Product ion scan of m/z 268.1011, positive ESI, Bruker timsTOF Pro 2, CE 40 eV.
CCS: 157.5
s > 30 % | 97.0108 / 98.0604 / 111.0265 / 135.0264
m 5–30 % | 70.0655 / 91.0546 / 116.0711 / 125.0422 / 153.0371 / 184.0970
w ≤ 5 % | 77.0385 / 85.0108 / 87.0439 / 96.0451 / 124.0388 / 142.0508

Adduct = [M+H]+
Diagnostic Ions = 70.0655 = pyrrolinium (proline/pyrrolidine immonium)
Formula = C13H17NO3S
Smiles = O=C(O)C1CCN(C(=O)CCCc2cccs2)C1
